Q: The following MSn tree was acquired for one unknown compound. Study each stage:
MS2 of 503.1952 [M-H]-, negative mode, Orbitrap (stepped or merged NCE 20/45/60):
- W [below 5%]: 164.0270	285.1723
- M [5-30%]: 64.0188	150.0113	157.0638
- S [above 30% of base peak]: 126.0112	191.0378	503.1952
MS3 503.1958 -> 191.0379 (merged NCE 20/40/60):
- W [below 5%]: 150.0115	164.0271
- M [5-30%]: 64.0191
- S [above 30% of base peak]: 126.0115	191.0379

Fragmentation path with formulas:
C27H28ClN6O2- -(C17H20N4O2)-> C10H8ClN2-
Question: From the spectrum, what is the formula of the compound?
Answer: C27H29ClN6O2
Question: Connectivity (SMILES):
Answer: C1CN(c2ccc(NC(=O)c3cnn(-c4ccc(Cl)cc4)c3C)cc2C#N)CCC1N1CCOCC1
